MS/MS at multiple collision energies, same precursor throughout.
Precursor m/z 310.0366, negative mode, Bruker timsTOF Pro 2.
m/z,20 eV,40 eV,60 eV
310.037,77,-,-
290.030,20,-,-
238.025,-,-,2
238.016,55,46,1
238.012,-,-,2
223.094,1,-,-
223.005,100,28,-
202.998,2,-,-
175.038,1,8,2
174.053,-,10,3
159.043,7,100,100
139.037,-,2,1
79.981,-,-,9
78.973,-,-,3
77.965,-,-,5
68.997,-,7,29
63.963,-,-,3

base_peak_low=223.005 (C8H6F3O2S-); base_peak_high=159.043 (C8H6F3-)
Adduct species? [M-H]-. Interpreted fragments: 290.030 C11H10F2NO4S-; 238.016 C8H7F3NO2S-; 223.005 C8H6F3O2S-; 159.043 C8H6F3-; 68.997 CF3-. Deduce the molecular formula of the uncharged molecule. C11H12F3NO4S. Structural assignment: CC(NS(=O)(=O)c1ccc(CC(F)(F)F)cc1)C(=O)O.
